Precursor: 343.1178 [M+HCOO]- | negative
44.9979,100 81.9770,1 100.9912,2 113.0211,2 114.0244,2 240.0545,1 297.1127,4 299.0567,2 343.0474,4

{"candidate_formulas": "C13H19ClN4O2 (-0.2 ppm), C8H16F2N6O4 (-1.7 ppm), C16H20F2OS (-2.3 ppm), C9H20FN4O4P (-3.4 ppm), C10H20ClFN4O3 (-4.0 ppm); 18 CHNOPSFCl formulas within 5 ppm", "formula": "C13H19ClN4O2", "fragments": "297.1127 C13H18ClN4O2-", "groups": "alcohol, urea, pyrazole, aryl chloride", "smiles": "O=C(NC1CC(Cn2cc(Cl)cn2)CC1O)N1CCC1", "instrument": "Orbitrap ID-X", "collision_energy": "merged NCE 15/20/60"}
